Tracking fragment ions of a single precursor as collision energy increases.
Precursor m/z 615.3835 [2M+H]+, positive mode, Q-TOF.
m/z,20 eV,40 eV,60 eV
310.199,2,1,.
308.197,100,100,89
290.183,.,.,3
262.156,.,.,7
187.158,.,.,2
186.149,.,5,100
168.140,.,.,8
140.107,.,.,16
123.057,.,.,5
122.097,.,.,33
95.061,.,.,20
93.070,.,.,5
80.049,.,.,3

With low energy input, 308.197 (C16H26N3O3+) is the prominent product ion; with high energy input, 186.149 (C10H20NO2+) is.
fragments	308.197 C16H26N3O3+; 186.149 C10H20NO2+; 140.107 C8H14NO+; 122.097 C8H12N+; 95.061 C5H7N2+
formula	C16H25N3O3
smiles	CCOC1CC(O)C12CCN(C(=O)Cc1cc(C)[nH]n1)CC2
